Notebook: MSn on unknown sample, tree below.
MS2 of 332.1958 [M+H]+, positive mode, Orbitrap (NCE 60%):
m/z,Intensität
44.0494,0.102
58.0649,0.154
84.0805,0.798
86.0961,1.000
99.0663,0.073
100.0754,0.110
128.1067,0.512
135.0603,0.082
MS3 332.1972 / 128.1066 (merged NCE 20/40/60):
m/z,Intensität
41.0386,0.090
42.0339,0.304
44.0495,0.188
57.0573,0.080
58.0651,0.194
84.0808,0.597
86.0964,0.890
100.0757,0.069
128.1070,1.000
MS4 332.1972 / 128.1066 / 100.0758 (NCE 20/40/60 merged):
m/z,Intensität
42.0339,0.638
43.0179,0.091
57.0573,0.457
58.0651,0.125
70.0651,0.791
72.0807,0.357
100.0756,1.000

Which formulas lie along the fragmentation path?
C18H26N3O3+, minus C11H12N2O2 gives C7H14NO+, minus C2H4 gives C5H10NO+
Neutral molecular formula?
C18H25N3O3
SMILES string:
CC1CN(CC(=O)Nc2ccccc2N2CCCC2=O)CCCO1
